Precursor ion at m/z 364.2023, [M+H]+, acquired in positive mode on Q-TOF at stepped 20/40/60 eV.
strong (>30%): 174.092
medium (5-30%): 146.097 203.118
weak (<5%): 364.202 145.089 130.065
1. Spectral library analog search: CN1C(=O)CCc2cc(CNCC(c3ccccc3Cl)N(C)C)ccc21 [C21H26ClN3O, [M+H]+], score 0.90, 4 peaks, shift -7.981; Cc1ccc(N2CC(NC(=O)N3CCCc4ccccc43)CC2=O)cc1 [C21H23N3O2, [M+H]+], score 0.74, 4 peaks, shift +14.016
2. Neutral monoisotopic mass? 363.1947
3. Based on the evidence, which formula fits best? C22H25N3O2
4. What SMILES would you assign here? N1(c2cccc(NCc3ccc4c(c3)CCC(=O)N4C)c2)CCCCC1=O
5. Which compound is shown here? 1-methyl-6-({[3-(2-oxopiperidin-1-yl)phenyl]amino}methyl)-1,2,3,4-tetrahydroquinolin-2-one
